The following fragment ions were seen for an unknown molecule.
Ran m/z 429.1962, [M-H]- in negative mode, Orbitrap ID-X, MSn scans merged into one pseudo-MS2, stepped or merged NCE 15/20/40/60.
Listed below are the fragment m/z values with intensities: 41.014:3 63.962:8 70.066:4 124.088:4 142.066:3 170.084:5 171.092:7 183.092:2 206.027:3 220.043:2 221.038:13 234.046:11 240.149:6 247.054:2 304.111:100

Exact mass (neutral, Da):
430.2039
Q: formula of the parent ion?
C22H29N4O3S-
Major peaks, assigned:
304.111 C15H18N3O2S-, 234.046 C11H10N2O2S-, 221.038 C10H9N2O2S-, 124.088 C6H10N3-, 70.066 C4H8N-, 63.962 O2S-, 41.014 CHN2-
Which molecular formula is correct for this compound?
C22H30N4O3S
Total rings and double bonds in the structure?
10
Which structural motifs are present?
sulfonamide, urea, benzene ring
Assigned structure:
CC1=C(c2ccccc2)S(=O)(=O)N=C1N1CCCN(C(=O)NC2CCCCC2)CC1
Compound:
N-CYCLOHEXYL-4-(4-METHYL-1,1-DIOXIDO-5-PHENYL-3-ISOTHIAZOLYL)-1,4-DIAZEPANE-1-CARBOXAMIDE
